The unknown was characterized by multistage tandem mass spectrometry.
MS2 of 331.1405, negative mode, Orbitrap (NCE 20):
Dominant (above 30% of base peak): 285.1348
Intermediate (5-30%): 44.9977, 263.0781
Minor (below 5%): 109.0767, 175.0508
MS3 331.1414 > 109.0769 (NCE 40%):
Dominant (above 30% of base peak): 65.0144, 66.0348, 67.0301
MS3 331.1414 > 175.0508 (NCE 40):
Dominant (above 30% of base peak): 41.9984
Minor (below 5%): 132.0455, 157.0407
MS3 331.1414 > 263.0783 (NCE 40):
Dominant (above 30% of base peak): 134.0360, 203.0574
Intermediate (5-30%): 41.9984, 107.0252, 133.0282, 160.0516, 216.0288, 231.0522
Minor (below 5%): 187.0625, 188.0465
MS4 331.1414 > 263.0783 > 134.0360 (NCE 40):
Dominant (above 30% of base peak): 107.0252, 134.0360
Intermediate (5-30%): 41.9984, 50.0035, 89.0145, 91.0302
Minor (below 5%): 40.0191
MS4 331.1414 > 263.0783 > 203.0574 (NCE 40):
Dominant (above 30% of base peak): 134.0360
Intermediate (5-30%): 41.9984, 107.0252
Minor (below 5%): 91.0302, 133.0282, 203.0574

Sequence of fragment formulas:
C16H19N4O4- -(C10H10N2O4)-> C6H9N2-
C16H19N4O4- -(C7H12N2O2)-> C9H7N2O2-
- Which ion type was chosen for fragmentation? [M+HCOO]-
- So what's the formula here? C15H18N4O2
- Can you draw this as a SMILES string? Cc1ccc(C(N)=O)cc1NC(=O)c1cnn(C(C)C)c1
